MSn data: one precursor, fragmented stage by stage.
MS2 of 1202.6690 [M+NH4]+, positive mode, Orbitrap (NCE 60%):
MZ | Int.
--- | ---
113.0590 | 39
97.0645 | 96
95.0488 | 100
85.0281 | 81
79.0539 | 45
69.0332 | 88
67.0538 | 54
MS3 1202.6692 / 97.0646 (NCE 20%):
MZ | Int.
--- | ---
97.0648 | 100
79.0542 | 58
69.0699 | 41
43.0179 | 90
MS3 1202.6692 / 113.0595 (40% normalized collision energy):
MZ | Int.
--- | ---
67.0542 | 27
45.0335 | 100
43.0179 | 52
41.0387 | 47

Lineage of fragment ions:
C60H100NO23+, minus C54H91NO22 gives C6H9O+
C60H100NO23+, minus C54H91NO21 gives C6H9O2+
1. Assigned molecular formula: C60H96O23
2. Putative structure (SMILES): O(C(=O)C(C)=CC)C1CC2C(CC=C3CC(OC4CC(OC)C(OC5CC(OC)C(OC6OC(C)C(OC7CC(OC)C(OC8OC(CO)C(O)C(O)C8O)C(C)O7)C(OC)C6O)C(C)O5)C(C)O4)CCC32C)C2(O)CCC(C(C)=O)C12C
3. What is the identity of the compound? Hoodigoside G
4. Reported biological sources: Hoodia gordonii
